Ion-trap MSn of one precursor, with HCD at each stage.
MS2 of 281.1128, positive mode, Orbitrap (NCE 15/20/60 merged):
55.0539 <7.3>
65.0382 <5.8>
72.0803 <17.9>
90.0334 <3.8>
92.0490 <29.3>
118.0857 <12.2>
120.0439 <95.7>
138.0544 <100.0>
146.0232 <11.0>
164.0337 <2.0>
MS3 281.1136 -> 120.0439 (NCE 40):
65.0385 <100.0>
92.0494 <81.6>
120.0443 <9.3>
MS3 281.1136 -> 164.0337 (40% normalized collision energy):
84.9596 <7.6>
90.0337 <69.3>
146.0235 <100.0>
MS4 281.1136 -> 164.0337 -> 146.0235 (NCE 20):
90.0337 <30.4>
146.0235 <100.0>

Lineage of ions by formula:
C13H17N2O5+ -(C6H11NO4)-> C7H6NO+
C13H17N2O5+ -(C5H11NO2)-> C8H6NO3+ -(H2O)-> C8H4NO2+
1. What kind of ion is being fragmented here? [M+H]+
2. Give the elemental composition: C13H16N2O5
3. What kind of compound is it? Organic acids and derivatives > Carboxylic acids and derivatives > Amino acids, peptides, and analogues
4. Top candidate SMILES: CC(C)C(NC(=O)Nc1ccccc1C(=O)O)C(=O)O
